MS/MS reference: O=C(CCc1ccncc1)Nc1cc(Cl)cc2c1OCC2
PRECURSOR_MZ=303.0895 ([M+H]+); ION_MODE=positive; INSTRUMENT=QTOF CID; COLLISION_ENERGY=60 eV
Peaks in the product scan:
intense (30-100%): 106.0656 [C7H8N+] | moderate (5-30%): 93.0576 [C6H7N+]	77.0391 [C6H5+]	78.0342 [C5H4N+] | faint (0-5%): 79.0547	135.0684	80.0500 [C5H6N+]
Collision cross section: 180.4
